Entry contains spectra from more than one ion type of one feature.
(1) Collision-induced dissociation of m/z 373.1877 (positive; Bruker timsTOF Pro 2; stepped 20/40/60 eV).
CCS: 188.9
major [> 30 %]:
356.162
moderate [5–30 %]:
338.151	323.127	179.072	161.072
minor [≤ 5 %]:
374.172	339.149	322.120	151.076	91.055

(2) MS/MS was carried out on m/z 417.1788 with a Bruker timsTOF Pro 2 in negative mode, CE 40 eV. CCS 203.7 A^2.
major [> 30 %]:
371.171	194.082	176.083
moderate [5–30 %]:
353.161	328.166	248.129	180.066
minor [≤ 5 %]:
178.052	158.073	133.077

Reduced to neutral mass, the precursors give 372.1804 from 373.1877 as [M+H]+; 372.1806 from 417.1788 as [M+HCOO]-.
- Predicted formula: C19H24N4O4
- MS2 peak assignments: from the [M+HCOO]- precursor, 371.171 C19H23N4O4-, 353.161 C19H21N4O3-, 328.166 C18H22N3O3-, 194.082 C10H12NO3-, 176.083 C9H10N3O-
- What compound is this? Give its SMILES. COc1cc(C(=O)NCC2CCn3ncc(C(N)=O)c3C2)cc(OC)c1C
